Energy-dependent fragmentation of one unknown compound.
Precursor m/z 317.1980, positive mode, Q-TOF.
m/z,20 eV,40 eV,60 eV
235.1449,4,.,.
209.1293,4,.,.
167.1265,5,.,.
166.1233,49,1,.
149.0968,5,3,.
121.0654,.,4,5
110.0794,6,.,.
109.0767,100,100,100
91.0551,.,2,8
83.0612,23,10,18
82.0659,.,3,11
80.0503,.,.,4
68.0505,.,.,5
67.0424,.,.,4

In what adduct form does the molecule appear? [M+H]+
Major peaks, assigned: 166.1233 C10H16NO+; 109.0767 C6H9N2+; 83.0612 C4H7N2+
Best-fit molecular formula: C17H24N4O2
Write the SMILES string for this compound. Cc1ccc(OCC(C)NC(=O)NC(C)c2cnn(C)c2)cc1
